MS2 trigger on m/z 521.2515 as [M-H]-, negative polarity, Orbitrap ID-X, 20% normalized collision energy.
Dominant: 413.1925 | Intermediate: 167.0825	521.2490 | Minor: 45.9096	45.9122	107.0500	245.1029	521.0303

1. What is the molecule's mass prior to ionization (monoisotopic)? 522.2591
2. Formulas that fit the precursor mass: C27H34N6O5 (-0.6 ppm), C21H39ClF4N4O4 (-1.6 ppm), C24H41Cl2F5N2 (+4.0 ppm), C27H39FN2O5S (+4.6 ppm); 140 CHNOPSFCl formulas within 5 ppm
3. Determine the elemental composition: C27H34N6O5
4. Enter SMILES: COc1cc2c(N)nc(N3CCN(C(=O)OCc4ccccc4)C(C(=O)NC(C)(C)C)C3)nc2cc1OC
